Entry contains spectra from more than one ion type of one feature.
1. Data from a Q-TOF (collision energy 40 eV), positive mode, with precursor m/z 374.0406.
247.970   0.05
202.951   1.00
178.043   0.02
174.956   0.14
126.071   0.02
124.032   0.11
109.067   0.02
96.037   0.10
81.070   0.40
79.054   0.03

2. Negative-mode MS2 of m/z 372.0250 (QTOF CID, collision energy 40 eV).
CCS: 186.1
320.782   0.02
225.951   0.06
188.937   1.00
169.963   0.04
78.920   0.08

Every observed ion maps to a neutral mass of 373.0333 from 374.0406 as [M+H]+, 373.0323 from 372.0250 as [M-H]-.
{"formula": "C15H17BrFNO4", "fragments": "from the [M-H]- precursor, 225.951 C8H5BrNO2-, 188.937 C6H3BrFO-, 78.920 Br-", "smiles": "O=C(COc1ccc(Br)cc1F)NC1CCC(C(=O)O)CC1"}
